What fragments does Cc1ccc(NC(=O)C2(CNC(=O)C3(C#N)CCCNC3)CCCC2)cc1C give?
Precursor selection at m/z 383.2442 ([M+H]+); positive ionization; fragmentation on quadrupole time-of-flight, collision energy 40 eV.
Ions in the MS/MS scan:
strong (>30%): 81.0700 98.0965 110.0966 125.0714 137.0714 191.1184 205.1344 218.1658 234.1609
medium (5-30%): 79.0542 96.0807 109.0764 122.0967 123.0556 154.0984 166.0980 219.1139 262.1553
weak (<5%): 134.0964 164.0836
CCS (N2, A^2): 190.1
